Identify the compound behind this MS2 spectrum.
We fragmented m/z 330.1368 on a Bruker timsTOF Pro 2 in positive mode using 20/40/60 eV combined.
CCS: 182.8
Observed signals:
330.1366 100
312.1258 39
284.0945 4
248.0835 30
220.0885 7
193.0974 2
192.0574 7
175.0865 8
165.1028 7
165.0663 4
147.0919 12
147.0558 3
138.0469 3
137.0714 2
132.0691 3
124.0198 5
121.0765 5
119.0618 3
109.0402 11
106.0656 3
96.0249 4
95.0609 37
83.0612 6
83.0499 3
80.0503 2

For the [M+H]+ case the neutral comes to 330.1368 - 1.0073 = 329.1295 Da.
Accurate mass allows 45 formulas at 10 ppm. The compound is C16H16FN5O2 (+2.2 ppm, 11 rings plus double bonds).
Formulas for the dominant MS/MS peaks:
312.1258 C16H15FN5O+, loss of water (H2O)
248.0835 C12H11FN3O2+, loss of C4H6N2
220.0885 C11H11FN3O+, loss of C5H6N2O
192.0574 C9H7FN3O+, loss of C7H10N2O
147.0919 C9H11N2+, loss of C7H6FN3O2
109.0402 C5H5N2O+, loss of C11H12FN3O
95.0609 C5H7N2+, loss of C11H10FN3O2
Likely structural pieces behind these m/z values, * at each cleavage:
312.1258 *CCCC(c1nnc(-c2ccncc2F)o1)C(*)c1cnn(C)c1
248.0835 *C1OCCCC1c1nnc(-c2ccncc2F)o1
220.0885 *CCCC(*)c1nnc(-c2ccncc2F)o1
192.0574 *CC(*)c1nnc(-c2ccncc2F)o1
These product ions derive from Cn1cc(C2OCCCC2c2nnc(-c3ccncc3F)o2)cn1, molecular formula C16H16FN5O2.
